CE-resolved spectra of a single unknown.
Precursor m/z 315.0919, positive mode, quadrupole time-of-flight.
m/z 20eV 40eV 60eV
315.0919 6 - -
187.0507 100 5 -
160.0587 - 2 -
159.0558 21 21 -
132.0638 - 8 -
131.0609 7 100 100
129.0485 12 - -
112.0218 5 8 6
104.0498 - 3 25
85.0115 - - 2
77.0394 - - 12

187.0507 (C10H7N2O2+) is most intense at low collision energy but is overtaken by 131.0609 (C8H7N2+) at high collision energy.
{"adduct": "[M+H]+", "fragments": "187.0507 C10H7N2O2+; 159.0558 C9H7N2O+; 131.0609 C8H7N2+; 129.0485 C5H9N2S+; 77.0394 C6H5+", "formula": "C15H14N4O2S", "smiles": "Cc1cnc(CNC(=O)Cn2c(=O)cnc3ccccc32)s1"}
